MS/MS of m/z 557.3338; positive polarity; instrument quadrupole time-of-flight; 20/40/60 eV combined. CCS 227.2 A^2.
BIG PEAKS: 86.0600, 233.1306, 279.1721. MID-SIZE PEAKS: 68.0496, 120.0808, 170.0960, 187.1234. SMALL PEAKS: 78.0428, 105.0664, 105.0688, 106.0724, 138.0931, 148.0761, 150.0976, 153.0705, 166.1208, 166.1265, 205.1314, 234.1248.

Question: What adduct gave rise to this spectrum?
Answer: [2M+H]+
Question: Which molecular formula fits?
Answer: C15H22N2O3
Question: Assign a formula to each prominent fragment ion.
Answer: 279.1721 C15H23N2O3+, 187.1234 C12H15N2+, 170.0960 C12H12N+, 120.0808 C8H10N+, 86.0600 C4H8NO+, 68.0496 C4H6N+
Question: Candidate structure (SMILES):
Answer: CCOCc1ccccc1CNC(=O)C1CC(O)CN1
